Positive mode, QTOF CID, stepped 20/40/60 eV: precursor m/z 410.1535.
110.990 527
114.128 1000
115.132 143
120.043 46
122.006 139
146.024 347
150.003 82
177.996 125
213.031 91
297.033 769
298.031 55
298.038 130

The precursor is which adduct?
[M+H]+
Neutral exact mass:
409.1460
What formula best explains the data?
C22H23N3O3S
Which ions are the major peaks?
297.033 C15H9N2O3S+; 177.996 C8H4NO2S+; 146.024 C8H4NO2+; 122.006 C6H4NS+; 114.128 C7H16N+
Connectivity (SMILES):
CC1CC(C)CN(C(=O)c2ccccc2NC(=O)c2ncoc2-c2cccs2)C1
